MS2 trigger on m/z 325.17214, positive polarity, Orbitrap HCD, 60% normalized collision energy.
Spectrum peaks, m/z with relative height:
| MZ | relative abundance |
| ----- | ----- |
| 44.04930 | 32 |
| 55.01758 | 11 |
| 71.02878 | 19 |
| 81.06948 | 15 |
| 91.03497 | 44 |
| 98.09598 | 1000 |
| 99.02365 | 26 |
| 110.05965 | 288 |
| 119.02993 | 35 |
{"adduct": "[M+H]+", "precursor_ion": "C17H23F2N2O2+", "formula": "C17H22F2N2O2", "smiles": "Cc1cnccc1OCC1CCN(C(=O)C2CC(F)(F)C2)CC1", "name": "4-{[1-(3,3-difluorocyclobutanecarbonyl)piperidin-4-yl]methoxy}-3-methylpyridine"}
